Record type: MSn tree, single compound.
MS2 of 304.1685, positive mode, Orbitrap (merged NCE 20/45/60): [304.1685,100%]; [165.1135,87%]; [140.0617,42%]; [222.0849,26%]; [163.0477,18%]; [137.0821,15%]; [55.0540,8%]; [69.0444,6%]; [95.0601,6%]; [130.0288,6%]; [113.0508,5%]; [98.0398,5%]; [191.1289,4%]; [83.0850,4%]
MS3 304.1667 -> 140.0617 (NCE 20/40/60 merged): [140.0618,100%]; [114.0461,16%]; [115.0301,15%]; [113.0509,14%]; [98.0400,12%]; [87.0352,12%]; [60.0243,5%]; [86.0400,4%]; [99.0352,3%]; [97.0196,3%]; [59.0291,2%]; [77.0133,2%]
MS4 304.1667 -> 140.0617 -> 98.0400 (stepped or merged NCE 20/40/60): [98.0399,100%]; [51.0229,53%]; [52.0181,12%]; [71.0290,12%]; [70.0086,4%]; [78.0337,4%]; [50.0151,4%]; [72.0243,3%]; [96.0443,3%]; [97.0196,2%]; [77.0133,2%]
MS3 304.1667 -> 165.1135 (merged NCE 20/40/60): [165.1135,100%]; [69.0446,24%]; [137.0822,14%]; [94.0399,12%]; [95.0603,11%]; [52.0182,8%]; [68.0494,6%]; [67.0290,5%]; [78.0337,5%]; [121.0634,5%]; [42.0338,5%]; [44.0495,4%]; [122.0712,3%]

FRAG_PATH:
C14H19FN7+ -(C8H12N4)-> C6H7FN3+ -(CH2N2)-> C5H5FN+
C14H19FN7+ -(C6H6FN3)-> C8H13N4+
ADDUCT: [M+H]+
FORMULA: C14H18FN7
SMILES: CCNc1ccnc(N2CCN(c3ncc(F)cn3)CC2)n1
